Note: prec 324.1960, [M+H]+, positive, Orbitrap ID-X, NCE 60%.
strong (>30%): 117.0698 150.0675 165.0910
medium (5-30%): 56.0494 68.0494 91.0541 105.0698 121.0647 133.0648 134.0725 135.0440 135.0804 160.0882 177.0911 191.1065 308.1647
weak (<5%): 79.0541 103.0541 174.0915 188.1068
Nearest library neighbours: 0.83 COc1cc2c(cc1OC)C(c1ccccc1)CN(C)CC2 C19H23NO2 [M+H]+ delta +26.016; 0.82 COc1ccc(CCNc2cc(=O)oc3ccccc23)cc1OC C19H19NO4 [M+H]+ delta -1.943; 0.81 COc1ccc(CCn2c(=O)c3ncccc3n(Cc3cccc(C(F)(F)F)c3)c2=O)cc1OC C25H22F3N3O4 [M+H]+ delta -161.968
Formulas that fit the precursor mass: C21H25NO2 (+0.6 ppm), C14H25N7S (-1.5 ppm), C16H28F3NS (-2.3 ppm), C16H26ClN5 (+3.2 ppm); 11 CHNOPSFCl formulas within 5 ppm
Elemental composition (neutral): C21H25NO2
Major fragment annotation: 177.0911 C11H13O2+, 165.0910 C10H13O2+, 150.0675 C9H10O2+, 133.0648 C9H9O+, 117.0698 C9H9+, 105.0698 C8H9+, 91.0541 C7H7+, 56.0494 C3H6N+
Are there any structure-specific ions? 91.0541 = benzyl/tropylium
Note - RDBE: 10
Output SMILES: COc1cc2c(cc1OC)C1CC(c3ccccc3)CCN1CC2
